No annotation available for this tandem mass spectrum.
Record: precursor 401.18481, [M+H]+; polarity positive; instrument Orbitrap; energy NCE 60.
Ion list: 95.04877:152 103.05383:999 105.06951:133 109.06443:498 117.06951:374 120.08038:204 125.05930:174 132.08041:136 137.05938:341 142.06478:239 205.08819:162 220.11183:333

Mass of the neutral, [M+H]+ basis: 401.18481 - 1.0073 = 400.1775 Da
5 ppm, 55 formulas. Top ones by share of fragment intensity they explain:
C19H25N6O2P -0.3 ppm, 100%
C18H21FN8O2 +1.0 ppm, 100%
C25H24N2O3 -2.9 ppm, 100%
Tie-break: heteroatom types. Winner C25H24N2O3 (-2.9 ppm, RDBE 15); runner-up C19H25N6O2P needs more element kinds.
Subformula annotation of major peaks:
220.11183 C16H14N+, loss of C9H11NO3
142.06478 C10H8N+, loss of C15H17NO3
137.05938 C8H9O2+, loss of C17H16N2O
109.06443 C7H9O+, loss of C18H16N2O2
103.05383 C8H7+, loss of C17H18N2O3
The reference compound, COc1ccc(OCC(=O)NCC(c2ccccc2)c2c[nH]c3ccccc23)cc1, has the formula C25H24N2O3.
